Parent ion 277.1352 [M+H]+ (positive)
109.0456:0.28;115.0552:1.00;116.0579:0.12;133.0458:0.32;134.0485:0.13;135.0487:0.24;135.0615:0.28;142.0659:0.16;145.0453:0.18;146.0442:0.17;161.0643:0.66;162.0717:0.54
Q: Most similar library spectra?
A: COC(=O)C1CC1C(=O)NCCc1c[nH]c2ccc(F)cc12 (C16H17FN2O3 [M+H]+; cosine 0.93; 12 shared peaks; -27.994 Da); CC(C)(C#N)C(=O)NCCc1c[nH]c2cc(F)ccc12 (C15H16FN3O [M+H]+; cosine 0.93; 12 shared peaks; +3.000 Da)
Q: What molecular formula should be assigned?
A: C15H17FN2O2
Q: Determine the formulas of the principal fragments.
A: 162.0717 C10H9FN+, 161.0643 C10H8FN+, 145.0453 C10H6F+, 135.0487 C8H6FN+, 133.0458 C9H6F+, 109.0456 C7H6F+
Q: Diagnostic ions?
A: 109.0456 = fluorobenzyl
Q: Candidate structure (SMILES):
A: O=C(NCCc1c[nH]c2cc(F)ccc12)C1CCOC1
Q: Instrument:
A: Bruker timsTOF Pro 2
Q: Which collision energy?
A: 60 eV
Q: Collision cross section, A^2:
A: 161.3
